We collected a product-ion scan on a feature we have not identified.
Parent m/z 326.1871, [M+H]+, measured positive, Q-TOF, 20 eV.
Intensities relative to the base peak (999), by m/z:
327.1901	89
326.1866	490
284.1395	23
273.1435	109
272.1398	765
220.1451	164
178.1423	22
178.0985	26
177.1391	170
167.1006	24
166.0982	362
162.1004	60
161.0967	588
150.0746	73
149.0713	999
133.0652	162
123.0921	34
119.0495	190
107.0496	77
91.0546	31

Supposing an [M+H]+ ion, M works out to 326.1871 - 1.0073 = 325.1798 Da.
28 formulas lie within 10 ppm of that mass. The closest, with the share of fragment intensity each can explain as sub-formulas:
C13H29Cl2N5 -0.5 ppm, 84%
C16H24FN3O3 -1.1 ppm, 72%
C19H23N3O2 +2.4 ppm, 90%
C14H24ClN7 +5.1 ppm, 90%
Candidates C19H23N3O2 and C14H24ClN7 explain the spectrum equally; C19H23N3O2 is correct (+2.4 ppm, RDBE 10).
Key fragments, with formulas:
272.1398 C15H18N3O2+, loss of C4H6
166.0982 C8H12N3O+, loss of C11H12O
161.0967 C11H13O+, loss of C8H11N3O
149.0713 C8H9N2O+, loss of C11H15NO
133.0652 C9H9O+, loss of C10H15N3O
119.0495 C8H7O+, loss of C11H17N3O
107.0496 C7H7O+, loss of C12H17N3O
These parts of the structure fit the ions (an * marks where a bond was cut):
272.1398 *Oc1ccccc1CNC(=O)c1cnn2c1CCCC2
166.0982 *NC(=O)c1cnn2c1CCCC2
161.0967 *Cc1ccccc1OCC1CC1
149.0713 *C(=O)c1cnn2c1CCCC2
Output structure O=C(NCc1ccccc1OCC1CC1)c1cnn2c1CCCC2, formula C19H23N3O2.
